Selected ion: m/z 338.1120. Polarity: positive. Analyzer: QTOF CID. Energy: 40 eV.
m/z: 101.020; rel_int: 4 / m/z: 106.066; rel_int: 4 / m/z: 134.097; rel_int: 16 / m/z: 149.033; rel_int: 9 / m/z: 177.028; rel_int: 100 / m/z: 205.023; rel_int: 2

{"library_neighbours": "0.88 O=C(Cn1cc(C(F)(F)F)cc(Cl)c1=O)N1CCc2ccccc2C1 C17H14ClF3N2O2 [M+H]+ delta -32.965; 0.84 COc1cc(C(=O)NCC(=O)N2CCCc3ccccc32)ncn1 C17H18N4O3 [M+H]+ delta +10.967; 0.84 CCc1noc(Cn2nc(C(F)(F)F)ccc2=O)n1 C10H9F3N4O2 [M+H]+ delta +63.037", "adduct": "[M+H]+", "formula": "C16H14F3N3O2", "fragments": "177.028 C6H4F3N2O+, 149.033 C5H4F3N2+, 134.097 C9H12N+", "groups": "amide, benzene ring, trifluoromethyl", "smiles": "CC1Cc2ccccc2N1C(=O)Cn1nc(C(F)(F)F)ccc1=O"}
